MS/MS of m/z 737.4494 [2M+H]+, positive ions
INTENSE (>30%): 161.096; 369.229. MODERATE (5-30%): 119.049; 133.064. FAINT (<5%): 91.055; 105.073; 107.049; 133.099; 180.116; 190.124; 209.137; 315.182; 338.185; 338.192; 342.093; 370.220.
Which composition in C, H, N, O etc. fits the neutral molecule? C21H28N4O2. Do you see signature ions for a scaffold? 91.055 = benzyl/tropylium. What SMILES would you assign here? CN1C(=O)CC(CNCc2ccccc2OCC2CC2)C1c1cnn(C)c1. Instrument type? Bruker timsTOF Pro 2. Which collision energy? stepped 20/40/60 eV. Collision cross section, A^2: 276.1.
